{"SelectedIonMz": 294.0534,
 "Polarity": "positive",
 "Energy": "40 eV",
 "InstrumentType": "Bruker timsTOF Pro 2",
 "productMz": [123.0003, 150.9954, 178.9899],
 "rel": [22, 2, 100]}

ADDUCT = [M+H]+
NEUTRAL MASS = 293.0455
FORMULA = C14H12ClNO4
FRAGMENTS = 178.9899 C9H4ClO2+; 123.0003 C7H4Cl+
SMILES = O=C(O)C1CCN(C(=O)c2cc3cccc(Cl)c3o2)C1
